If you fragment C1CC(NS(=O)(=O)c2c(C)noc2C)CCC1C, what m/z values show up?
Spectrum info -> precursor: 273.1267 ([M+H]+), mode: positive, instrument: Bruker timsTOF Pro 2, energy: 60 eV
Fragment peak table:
97.0527 100 C5H7NO+
177.0333 37 C5H9N2O3S+
87.9849 35 C2H2NOS+
160.0076 23 C5H6NO3S+
82.0649 23 C5H8N+
69.9746 19 C2NS+
79.0415 15 C5H5N+
63.9853 14 H2NOS+
117.9961 12 C3H4NO2S+
82.0287 12 C4H4NO+
160.0042 11
